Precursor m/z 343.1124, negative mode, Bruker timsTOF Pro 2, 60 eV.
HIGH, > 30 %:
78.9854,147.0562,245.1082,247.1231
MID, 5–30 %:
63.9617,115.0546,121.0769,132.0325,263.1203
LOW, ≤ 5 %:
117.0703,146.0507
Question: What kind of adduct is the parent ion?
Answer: [M-H]-
Question: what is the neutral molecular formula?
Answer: C18H20N2O3S
Question: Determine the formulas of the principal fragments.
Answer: 263.1203 C17H15N2O-; 247.1231 C17H15N2-; 245.1082 C17H13N2-; 147.0562 C8H7N2O-; 121.0769 C7H9N2-; 115.0546 C9H7-; 78.9854 CH3O2S-; 63.9617 O2S-
Question: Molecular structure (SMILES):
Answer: Cc1ccc(NS(C)(=O)=O)c(NC(=O)c2cccc3c2CCC3)c1
